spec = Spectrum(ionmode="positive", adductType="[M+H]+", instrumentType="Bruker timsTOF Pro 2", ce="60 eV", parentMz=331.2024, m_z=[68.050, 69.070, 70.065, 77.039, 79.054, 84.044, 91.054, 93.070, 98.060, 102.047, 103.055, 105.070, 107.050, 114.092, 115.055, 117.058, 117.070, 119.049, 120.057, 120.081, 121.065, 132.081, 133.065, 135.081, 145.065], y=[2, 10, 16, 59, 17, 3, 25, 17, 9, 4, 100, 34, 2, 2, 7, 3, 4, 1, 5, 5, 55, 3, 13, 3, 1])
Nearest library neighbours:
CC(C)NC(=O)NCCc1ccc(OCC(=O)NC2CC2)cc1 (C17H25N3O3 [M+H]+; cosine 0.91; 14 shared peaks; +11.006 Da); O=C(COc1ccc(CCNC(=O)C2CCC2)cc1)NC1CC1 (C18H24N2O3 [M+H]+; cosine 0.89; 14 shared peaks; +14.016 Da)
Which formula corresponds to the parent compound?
C19H26N2O3
PRECURSOR_FORMULA:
C19H27N2O3+
Which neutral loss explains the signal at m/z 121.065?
C11H18N2O2
Anything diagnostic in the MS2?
91.054 = benzyl/tropylium, 77.039 = phenyl
Identify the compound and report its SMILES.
CC1CC(C(=O)NCCc2ccc(OCC(=O)NC3CC3)cc2)C1
Identified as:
N-(2-{4-[(cyclopropylcarbamoyl)methoxy]phenyl}ethyl)-3-methylcyclobutane-1-carboxamide
